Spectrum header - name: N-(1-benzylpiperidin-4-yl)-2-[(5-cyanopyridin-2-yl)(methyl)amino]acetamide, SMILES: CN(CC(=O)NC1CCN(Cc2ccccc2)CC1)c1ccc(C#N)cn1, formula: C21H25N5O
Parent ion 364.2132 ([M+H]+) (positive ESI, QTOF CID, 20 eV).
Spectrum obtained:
```
(91.054,3) C7H7+
(146.072,21) C8H8N3+
(174.067,98) C9H8N3O+
(191.155,11) C12H19N2+
(364.214,100) C21H26N5O+
```
